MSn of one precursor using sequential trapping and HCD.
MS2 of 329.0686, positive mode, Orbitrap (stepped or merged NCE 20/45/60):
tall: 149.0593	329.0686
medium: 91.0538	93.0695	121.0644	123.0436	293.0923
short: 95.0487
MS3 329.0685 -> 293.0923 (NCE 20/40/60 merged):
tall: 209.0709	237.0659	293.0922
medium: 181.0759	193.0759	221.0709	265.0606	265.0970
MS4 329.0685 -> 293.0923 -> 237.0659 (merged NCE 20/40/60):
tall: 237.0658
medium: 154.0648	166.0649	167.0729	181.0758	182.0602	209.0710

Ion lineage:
C17H14ClN2O3+ -(ClH)-> C17H13N2O3+ -(C3H4O)-> C14H9N2O2+
ADDUCT: [M+H]+
FORMULA: C17H13ClN2O3
SMILES: O=C(Cn1c(Cl)nc2ccccc21)c1ccc2c(c1)OCCO2
